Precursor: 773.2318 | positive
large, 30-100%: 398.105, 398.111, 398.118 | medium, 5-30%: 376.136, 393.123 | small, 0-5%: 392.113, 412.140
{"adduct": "[2M+Na]+", "formula": "C19H16F3N3O2", "instrument": "Bruker timsTOF Pro 2", "collision_energy": "40 eV", "ccs": "261.3"}
